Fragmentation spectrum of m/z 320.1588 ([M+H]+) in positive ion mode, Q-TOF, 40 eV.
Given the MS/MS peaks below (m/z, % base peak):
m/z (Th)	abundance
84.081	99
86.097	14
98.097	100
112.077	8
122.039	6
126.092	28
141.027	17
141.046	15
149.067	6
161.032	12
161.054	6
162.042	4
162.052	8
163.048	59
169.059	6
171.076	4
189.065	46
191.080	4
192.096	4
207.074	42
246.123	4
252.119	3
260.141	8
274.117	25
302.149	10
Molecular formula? C14H20F3N3O2
Identify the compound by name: 2-[4-(3-hydroxypropyl)-3-(trifluoromethyl)-1H-pyrazol-1-yl]-1-(piperidin-1-yl)ethan-1-one
Proposed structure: O=C(Cn1cc(CCCO)c(C(F)(F)F)n1)N1CCCCC1
